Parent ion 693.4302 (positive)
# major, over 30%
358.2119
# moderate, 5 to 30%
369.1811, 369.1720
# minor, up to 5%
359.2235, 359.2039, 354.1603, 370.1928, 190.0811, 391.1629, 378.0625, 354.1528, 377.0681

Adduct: [2M+Na]+
Formula: C18H29N3O3
Instrument: Bruker timsTOF Pro 2
Collision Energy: 40 eV
Ccs: 258.7
